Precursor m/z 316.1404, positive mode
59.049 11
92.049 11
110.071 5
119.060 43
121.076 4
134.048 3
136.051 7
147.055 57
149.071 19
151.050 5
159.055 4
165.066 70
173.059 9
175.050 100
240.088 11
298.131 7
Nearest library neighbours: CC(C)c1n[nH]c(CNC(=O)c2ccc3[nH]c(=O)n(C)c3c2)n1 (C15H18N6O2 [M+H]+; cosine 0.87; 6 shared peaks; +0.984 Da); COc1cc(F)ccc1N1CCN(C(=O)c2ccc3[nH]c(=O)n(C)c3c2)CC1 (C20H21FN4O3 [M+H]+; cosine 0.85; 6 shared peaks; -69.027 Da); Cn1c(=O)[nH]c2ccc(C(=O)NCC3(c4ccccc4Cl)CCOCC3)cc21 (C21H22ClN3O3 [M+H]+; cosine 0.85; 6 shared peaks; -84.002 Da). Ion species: [M+H]+. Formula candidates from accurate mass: C15H17N5O3 (-0.1 ppm), C11H22FNO8 (+0.6 ppm), C10H18ClN9O (+2.7 ppm), C12H23F2NO4S (+4.9 ppm); 18 CHNOPSFCl formulas within 5 ppm. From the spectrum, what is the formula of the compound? C15H17N5O3. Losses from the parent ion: H2O (water) to 298.131. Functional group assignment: amide, methoxy, benzene ring, imidazole, pyrazole. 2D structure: O(C)CCn1ccc(NC(=O)c2ccc3c(c2)[nH]c(=O)n3C)n1. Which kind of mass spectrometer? Orbitrap ID-X. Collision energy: NCE 60.
